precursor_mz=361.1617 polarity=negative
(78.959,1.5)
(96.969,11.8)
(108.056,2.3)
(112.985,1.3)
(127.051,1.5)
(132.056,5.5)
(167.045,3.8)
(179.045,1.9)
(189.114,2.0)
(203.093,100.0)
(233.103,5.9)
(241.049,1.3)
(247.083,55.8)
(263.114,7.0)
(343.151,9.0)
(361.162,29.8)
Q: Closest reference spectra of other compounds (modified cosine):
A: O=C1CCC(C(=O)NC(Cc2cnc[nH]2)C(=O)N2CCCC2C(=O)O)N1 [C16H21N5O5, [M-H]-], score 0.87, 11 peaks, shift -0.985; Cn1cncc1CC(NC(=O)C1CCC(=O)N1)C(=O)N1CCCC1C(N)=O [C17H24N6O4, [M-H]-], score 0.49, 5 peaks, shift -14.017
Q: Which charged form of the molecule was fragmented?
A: [M-H]-
Q: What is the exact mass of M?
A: 362.1703
Q: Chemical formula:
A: C16H22N6O4
Q: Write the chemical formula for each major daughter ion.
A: 343.151 C16H19N6O3-; 247.083 C11H11N4O3-; 203.093 C10H11N4O-
Q: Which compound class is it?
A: Amino acids, peptides, and analogues
Q: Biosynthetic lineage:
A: Amino acids and Peptides; Small peptides
Q: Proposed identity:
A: protirelin
Q: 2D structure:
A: C1CCC(C(N)=O)N1C(=O)C(Cc1cnc[nH]1)NC(=O)C1CCC(=O)N1
Q: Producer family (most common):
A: Hominidae
Q: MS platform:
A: Orbitrap ID-X
Q: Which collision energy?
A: 20% (normalized)
